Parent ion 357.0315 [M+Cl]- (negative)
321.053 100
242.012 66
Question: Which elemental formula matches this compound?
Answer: C17H11ClN4O
Question: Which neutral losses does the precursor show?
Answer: ClH (hydrogen chloride) to 321.053
Question: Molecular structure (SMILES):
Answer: O=C(Nc1cc(Cl)cc2c1[nH]c1cnccc12)c1cccnc1
Question: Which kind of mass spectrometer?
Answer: Orbitrap ID-X
Question: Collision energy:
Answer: merged NCE 20/60
